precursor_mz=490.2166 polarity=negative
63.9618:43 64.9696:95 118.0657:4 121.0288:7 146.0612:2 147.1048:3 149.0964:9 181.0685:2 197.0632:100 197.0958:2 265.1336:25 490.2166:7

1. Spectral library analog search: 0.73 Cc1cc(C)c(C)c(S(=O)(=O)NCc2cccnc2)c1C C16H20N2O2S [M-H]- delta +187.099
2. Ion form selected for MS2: [M-H]-
3. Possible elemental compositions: C27H35ClFNO4 (0.0 ppm), C25H37ClF3NOS (+0.5 ppm), C28H33N3O3S (-0.8 ppm), C22H39Cl2N5OS (-2.8 ppm), C25H35Cl2N5O (+4.1 ppm); 106 CHNOPSFCl formulas within 5 ppm
4. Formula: C28H33N3O3S
5. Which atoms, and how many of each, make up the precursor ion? C28H32N3O3S-
6. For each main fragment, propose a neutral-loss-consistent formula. 265.1336 C17H17N2O-; 197.0632 C10H13O2S-; 118.0657 C8H8N-; 64.9696 HO2S-; 63.9618 O2S-
7. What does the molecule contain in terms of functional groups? amide; aniline nitrogen; sulfonamide; benzene ring; piperazine
8. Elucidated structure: c1(C(=O)N2CCN(c3ccccc3)CC2)ccc(CNS(=O)(=O)c2ccc(C(C)(C)C)cc2)cc1
9. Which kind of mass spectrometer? Orbitrap ID-X
10. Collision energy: NCE 60
